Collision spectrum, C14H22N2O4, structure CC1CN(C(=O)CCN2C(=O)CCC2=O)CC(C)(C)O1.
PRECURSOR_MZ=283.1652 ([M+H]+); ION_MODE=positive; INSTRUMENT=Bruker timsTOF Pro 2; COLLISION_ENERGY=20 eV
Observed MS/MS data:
30-100%: 154.050 [C7H8NO3+],283.166 [C14H23N2O4+]
5-30%: 112.112 [C7H14N+],130.123 [C7H16NO+],166.123 [C10H16NO+],184.134 [C10H18NO2+],265.155 [C14H21N2O3+]
0-5%: 126.055 [C6H8NO2+],211.108 [C10H15N2O3+]
